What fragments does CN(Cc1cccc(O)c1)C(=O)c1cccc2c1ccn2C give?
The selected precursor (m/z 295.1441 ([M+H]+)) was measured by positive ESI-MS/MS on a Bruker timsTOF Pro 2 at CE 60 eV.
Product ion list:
77.0395   999
79.0552   177
102.0469   32
103.0547   352
107.0497   734
117.0578   33
128.0504   101
130.0657   561
132.0815   31
155.0614   47
156.0686   60
158.0605   55
Collision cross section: 170.3
